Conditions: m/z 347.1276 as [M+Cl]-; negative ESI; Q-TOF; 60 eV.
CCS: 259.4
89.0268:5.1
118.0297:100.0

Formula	C17H20N4O2
Smiles	COC1CC(c2ncc[nH]2)N(CCOc2ccc(C#N)cc2)C1
